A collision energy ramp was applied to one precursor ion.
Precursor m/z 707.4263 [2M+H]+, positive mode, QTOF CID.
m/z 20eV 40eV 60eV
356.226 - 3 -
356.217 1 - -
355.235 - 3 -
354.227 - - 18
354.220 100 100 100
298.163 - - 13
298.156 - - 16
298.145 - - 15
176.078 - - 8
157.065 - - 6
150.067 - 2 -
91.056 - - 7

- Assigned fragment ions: 298.156 C17H20N3O2+
- Deduce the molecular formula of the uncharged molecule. C21H27N3O2
- Any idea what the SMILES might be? CC(C)Cn1ncc(NC(=O)c2cccc(C3CCOC3)c2)c1C1CC1
